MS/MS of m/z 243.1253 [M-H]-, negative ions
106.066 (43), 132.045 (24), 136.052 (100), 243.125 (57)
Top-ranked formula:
C13H16N4O
Structure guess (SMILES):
c1(C)cncc(CC(=O)Nc2[nH]nc(C)c2C)c1
MS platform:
Bruker timsTOF Pro 2
CE:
20 eV
Collision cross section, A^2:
171.6
